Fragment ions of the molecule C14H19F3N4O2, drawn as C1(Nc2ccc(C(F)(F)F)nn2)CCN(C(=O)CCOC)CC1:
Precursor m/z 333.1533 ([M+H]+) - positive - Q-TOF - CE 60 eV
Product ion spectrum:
         质荷比         相对强度           归属
======================================
      67.055         0.12        C5H7+
      68.996         0.18       C3HO2+
      82.066         0.31       C5H8N+
      84.082         1.00      C5H10N+
     116.031         0.42
     144.037         0.38    C5H4F2N3+
     164.044         0.59    C5H5F3N3+
     176.044         0.39    C6H5F3N3+
     188.044         0.13    C7H5F3N3+
     190.023         0.12
     200.043         0.26    C8H5F3N3+
     202.059         0.95    C8H7F3N3+
